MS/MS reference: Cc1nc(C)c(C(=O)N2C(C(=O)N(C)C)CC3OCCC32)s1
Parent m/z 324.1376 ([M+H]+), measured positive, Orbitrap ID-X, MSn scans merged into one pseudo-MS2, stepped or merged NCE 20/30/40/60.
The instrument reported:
"质荷比","相对强度","归属"
"42.0339","3","C2H4N+"
"44.9794","44",""
"70.9950","100",""
"72.0441","10","C3H6NO+"
"94.0650","3","C6H8N+"
"112.0215","74","C5H6NS+"
"112.0756","3","C6H10NO+"
"114.0371","3","C5H8NS+"
"140.0164","85","C6H6NOS+"
"251.0852","34","C12H15N2O2S+"
"324.1381","10","C15H22N3O3S+"
